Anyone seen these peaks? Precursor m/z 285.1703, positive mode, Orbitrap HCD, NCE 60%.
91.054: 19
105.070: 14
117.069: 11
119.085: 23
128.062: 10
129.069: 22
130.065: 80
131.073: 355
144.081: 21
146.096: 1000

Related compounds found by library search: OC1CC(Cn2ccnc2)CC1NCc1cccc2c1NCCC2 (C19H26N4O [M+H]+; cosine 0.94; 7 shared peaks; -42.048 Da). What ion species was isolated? [M+H]+. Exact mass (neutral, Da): 284.1637. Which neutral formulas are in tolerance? C15H24O5 (+2.3 ppm), C16H20N4O (-2.4 ppm), C9H17FN10 (+3.0 ppm); 9 CHNOPSFCl formulas within 5 ppm. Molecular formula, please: C16H20N4O. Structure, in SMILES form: Cc1ccc2c(c1)N(Cc1nnc3n1CCOCC3)CC2.
